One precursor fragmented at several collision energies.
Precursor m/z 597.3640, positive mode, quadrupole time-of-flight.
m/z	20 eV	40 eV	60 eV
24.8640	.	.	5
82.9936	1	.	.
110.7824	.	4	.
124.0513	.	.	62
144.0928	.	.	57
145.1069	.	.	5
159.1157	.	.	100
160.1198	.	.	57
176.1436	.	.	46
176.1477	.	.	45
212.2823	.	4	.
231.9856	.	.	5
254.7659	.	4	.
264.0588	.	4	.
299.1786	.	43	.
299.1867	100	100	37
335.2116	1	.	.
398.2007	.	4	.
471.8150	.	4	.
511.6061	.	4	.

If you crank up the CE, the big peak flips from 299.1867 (C17H23N4O+) to 159.1157 (C12H15+).
Adduct: [2M+H]+
What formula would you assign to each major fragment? 299.1867 C17H23N4O+, 176.1436 C12H18N+, 159.1157 C12H15+, 144.0928 C11H12+, 124.0513 C5H6N3O+
Chemical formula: C17H22N4O
Which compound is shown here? 1-[2-(2,3-dimethylphenyl)pyrrolidin-1-yl]-2-(3-methyl-1H-1,2,4-triazol-5-yl)ethan-1-one
Structure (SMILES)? Cc1n[nH]c(CC(=O)N2CCCC2c2cccc(C)c2C)n1
